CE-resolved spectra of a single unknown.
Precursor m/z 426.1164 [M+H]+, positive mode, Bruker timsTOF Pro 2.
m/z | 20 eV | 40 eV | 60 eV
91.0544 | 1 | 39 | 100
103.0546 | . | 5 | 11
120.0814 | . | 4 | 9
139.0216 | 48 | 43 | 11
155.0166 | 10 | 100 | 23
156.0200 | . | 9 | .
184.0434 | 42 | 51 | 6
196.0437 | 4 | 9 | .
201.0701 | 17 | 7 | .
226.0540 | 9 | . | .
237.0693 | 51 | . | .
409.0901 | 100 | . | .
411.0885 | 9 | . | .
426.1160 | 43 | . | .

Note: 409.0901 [C18H21N2O5S2+] is the top peak at low CE, replaced by 91.0544 [C7H7+] once the energy is high.
{"formula": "C18H23N3O5S2", "smiles": "Cc1ccc(S(=O)(=O)NCCC(=O)NCCc2ccc(S(N)(=O)=O)cc2)cc1"}
